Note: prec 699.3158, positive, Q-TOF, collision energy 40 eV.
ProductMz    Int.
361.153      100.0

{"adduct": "[2M+Na]+", "formula": "C20H22N2O3", "fragments": "361.153 C20H22N2NaO3+"}
